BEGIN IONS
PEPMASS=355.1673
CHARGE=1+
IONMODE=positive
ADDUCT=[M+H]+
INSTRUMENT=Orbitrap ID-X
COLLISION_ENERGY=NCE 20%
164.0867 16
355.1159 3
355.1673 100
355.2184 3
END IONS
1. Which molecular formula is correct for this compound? C18H19FN6O
2. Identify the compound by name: 3-({5-ethyl-[1,2,4]triazolo[1,5-a]pyrimidin-7-yl}amino)-1-(2-fluorophenyl)piperidin-2-one
3. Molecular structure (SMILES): CCc1cc(NC2CCCN(c3ccccc3F)C2=O)n2ncnc2n1
